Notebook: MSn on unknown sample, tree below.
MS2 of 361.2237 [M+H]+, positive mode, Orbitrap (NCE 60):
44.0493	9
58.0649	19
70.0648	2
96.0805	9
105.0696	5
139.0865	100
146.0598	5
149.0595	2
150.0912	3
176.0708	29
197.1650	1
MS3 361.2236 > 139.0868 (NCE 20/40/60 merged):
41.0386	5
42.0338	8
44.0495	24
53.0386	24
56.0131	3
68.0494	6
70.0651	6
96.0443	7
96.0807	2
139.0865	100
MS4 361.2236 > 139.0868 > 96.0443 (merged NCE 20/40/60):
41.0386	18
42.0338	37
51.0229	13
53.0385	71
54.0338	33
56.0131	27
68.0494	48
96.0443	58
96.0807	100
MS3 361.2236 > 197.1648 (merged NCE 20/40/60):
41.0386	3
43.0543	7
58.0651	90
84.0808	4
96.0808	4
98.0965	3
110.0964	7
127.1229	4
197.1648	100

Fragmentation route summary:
C19H29N4O3+ -(C12H18N2O2)-> C7H11N2O+ -(C2H5N)-> C5H6NO+
- Anyone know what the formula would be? C19H28N4O3
- What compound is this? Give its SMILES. COc1cccc2c1CN(C(=O)NC1CCN(CC(=O)N(C)C)CC1)C2
